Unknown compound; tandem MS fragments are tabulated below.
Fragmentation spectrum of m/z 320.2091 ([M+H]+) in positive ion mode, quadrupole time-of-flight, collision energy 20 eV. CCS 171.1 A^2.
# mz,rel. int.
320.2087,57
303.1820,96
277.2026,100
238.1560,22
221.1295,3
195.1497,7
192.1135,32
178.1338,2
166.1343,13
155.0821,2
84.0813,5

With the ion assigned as [M+H]+, the free molecule has mass 320.2091 - 1.0073 = 319.2018.
For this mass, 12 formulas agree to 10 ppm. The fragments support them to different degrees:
C13H26FN5O3 -0.5 ppm, 11%
C14H30N3O3P -2.1 ppm, 11%
C16H25N5O2 +3.1 ppm, 99%
C16H33NOS2 +4.6 ppm, 72%
C11H26ClN9 +5.8 ppm, 52%
Evidence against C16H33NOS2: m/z 192.1135 is matched only by C10H14N3O+ from C16H25N5O2.
The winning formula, C16H25N5O2, shows a +3.1 ppm deviation and RDBE 7.
Key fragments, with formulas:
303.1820 C16H23N4O2+, loss of ammonia (H3N)
277.2026 C15H25N4O+, loss of isocyanic acid (CHNO)
238.1560 C12H20N3O2+, loss of C4H6N2
221.1295 C12H17N2O2+, loss of C4H9N3
195.1497 C11H19N2O+, loss of C5H7N3O
192.1135 C10H14N3O+, loss of C6H12N2O
166.1343 C9H16N3+, loss of C7H10N2O2
84.0813 C5H10N+, loss of C11H16N4O2; tetrahydropyridinium (piperidine type)
Rough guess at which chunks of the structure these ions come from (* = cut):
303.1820 *C(=O)N1CCCC(C(=O)N2CCCC2Cn2cc(C)cn2)C1
277.2026 *N1CCCC(C(=O)N2CCCC2Cn2cc(C)cn2)C1
238.1560 *CC1CCCN1C(=O)C1CCCN(C(N)=O)C1
221.1295 *CC1CCCN1C(=O)C1CCCN(C(*)=O)C1
In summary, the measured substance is Cc1cnn(CC2CCCN2C(=O)C2CCCN(C(N)=O)C2)c1, of composition C16H25N5O2.
